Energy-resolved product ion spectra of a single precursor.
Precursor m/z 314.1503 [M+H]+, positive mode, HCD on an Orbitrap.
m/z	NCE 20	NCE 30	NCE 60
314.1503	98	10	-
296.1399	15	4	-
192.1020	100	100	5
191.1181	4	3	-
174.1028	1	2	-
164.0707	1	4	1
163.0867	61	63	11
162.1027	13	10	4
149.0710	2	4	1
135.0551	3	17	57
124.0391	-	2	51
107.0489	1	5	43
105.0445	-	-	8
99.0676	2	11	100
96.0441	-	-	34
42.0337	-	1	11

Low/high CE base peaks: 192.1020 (C11H14NO2+) / 99.0676 (C5H9NO+).
Question: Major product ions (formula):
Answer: 296.1399 C17H18N3O2+; 192.1020 C11H14NO2+; 163.0867 C9H11N2O+; 162.1027 C9H12N3+; 135.0551 C7H7N2O+; 124.0391 C6H6NO2+; 107.0489 C7H7O+; 99.0676 C5H9NO+
Question: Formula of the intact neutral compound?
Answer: C17H19N3O3
Question: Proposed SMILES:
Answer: O=C(COc1ccccc1)NCCCNC(=O)c1ccccn1
Question: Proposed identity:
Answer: N-{3-[(2-phenoxyacetyl)amino]propyl}-2-pyridinecarboxamide
